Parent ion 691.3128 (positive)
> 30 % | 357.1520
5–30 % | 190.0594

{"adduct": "[2M+Na]+", "formula": "C14H21F3N4O2", "instrument": "Bruker timsTOF Pro 2", "collision_energy": "stepped 20/40/60 eV", "ccs": "239.6"}
